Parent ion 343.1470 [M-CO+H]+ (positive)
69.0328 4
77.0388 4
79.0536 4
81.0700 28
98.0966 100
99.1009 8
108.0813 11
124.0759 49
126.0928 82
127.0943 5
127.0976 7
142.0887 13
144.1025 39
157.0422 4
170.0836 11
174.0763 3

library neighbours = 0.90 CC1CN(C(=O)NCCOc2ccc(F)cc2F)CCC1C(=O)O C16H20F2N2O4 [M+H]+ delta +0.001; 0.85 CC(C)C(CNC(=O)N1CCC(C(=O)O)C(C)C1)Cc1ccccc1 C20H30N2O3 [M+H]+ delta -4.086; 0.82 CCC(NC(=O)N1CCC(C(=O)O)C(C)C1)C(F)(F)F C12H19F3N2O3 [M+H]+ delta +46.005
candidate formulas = C20H22N2O3S (-1.3 ppm), C20H25ClF2S (+3.5 ppm), C17H23FN2O4S (-4.4 ppm), C16H28Cl2O5 (+8.8 ppm); 108 CHNOPSFCl formulas within 10 ppm
formula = C17H23FN2O4S
fragments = 157.0422 C6H9N2OS+; 126.0928 C7H12NO+; 124.0759 C7H10NO+; 108.0813 C7H10N+; 98.0966 C6H12N+; 79.0536 C6H7+; 77.0388 C6H5+; 69.0328 C4H5O+
smiles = C1(S(=O)(=O)N2CCOCC2)CCCN(C(=O)Cc2cccc(F)c2)C1
instrument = Bruker timsTOF Pro 2
collision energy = 40 eV
ccs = 178.5
